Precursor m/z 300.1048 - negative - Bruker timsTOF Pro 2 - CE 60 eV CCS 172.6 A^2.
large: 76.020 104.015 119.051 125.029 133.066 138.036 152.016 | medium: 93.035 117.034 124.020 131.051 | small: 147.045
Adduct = [M-H]-
Formula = C17H16FNO3
Smiles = COc1ccc(NC(=O)C2COc3ccccc3C2)cc1F
